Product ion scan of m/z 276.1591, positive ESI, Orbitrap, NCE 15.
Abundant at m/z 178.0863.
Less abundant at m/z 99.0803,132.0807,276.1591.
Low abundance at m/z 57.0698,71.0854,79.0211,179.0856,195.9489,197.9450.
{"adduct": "[M+H]+", "candidate_formulas": "C14H23F2NS (-0.4 ppm), C16H21NO3 (-1.2 ppm), C11H22ClN5O (+1.9 ppm), C9H21N7OS (-3.7 ppm), C9H18FN7O2 (+4.4 ppm); 7 CHNOPSFCl formulas within 5 ppm", "formula": "C16H21NO3", "groups": "carboxylic acid; amide; benzene ring", "smiles": "CC(C)(C)CC(=O)N1Cc2ccccc2CC1C(=O)O"}
